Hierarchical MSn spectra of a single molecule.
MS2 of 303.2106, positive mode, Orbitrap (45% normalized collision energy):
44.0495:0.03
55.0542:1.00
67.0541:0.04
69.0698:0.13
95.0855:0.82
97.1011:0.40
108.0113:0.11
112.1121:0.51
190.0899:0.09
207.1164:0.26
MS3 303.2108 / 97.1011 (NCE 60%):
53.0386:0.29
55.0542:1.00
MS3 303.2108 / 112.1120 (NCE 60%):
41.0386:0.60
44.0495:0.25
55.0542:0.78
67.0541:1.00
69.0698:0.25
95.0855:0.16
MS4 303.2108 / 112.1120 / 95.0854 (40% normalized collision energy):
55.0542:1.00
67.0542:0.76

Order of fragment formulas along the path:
C15H31N2O2S+, minus C8H18N2O2S gives C7H13+
C15H31N2O2S+, minus C8H17NO2S gives C7H14N+, minus H3N gives C7H11+
ADDUCT: [M+H]+
FORMULA: C15H30N2O2S
SMILES: CC(NCC1CCCCC1NS(C)(=O)=O)C1CCCC1
